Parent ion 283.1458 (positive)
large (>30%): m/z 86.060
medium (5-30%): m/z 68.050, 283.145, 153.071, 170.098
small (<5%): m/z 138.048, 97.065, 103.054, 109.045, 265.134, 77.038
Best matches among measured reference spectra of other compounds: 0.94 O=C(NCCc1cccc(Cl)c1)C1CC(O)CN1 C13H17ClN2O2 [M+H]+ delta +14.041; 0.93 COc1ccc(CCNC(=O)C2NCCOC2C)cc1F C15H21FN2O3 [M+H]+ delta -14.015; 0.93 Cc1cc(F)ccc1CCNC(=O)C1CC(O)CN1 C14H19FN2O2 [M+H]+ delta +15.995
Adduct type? [M+H]+
Neutral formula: C14H19FN2O3
What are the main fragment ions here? 170.098 C9H13FNO+; 153.071 C9H10FO+; 138.048 C8H7FO+; 86.060 C4H8NO+; 68.050 C4H6N+
What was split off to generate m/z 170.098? C5H7NO2
Give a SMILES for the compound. COc1ccc(CCNC(=O)C2CC(O)CN2)cc1F
Common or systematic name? (2R,4R)-N-[2-(3-fluoro-4-methoxyphenyl)ethyl]-4-hydroxypyrrolidine-2-carboxamide
MS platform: Bruker timsTOF Pro 2
Energy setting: 20/40/60 eV combined
CCS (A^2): 162.3
